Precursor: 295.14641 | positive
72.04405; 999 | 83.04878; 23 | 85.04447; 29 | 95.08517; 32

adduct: [M+H]+
formula: C12H20F2N2O4
fragments: 72.04405 C3H6NO+
smiles: CCOC(=O)C(F)(F)C1(O)CCN(C(=O)N(C)C)CC1
instrument: Orbitrap ID-X
collision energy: NCE 60
